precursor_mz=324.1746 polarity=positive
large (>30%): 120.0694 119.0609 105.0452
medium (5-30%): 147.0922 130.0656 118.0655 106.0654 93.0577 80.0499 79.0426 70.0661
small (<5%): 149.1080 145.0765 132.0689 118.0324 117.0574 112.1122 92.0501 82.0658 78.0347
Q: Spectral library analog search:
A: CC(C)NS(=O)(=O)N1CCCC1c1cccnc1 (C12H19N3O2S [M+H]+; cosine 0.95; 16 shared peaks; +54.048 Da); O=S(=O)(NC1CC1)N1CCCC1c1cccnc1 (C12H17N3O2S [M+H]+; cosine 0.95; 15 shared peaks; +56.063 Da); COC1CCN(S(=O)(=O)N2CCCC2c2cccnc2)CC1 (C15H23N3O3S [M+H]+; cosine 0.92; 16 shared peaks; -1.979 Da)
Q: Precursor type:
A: [M+H]+
Q: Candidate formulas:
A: C13H26FN3O3S (-1.8 ppm), C16H25N3O2S (+1.8 ppm), C14H27FNO4P (+3.6 ppm), C14H24F3N3S (+9.3 ppm); 27 CHNOPSFCl formulas within 10 ppm
Q: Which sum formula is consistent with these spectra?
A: C16H25N3O2S
Q: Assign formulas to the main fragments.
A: 147.0922 C9H11N2+, 120.0694 C7H8N2+, 119.0609 C7H7N2+, 118.0655 C8H8N+, 105.0452 C6H5N2+, 93.0577 C6H7N+, 80.0499 C5H6N+, 79.0426 C5H5N+
Q: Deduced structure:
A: CCC1CCN(S(=O)(=O)N2CCCC2c2cccnc2)CC1
Q: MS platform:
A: Bruker timsTOF Pro 2
Q: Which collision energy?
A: 60 eV
Q: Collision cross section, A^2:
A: 179.8
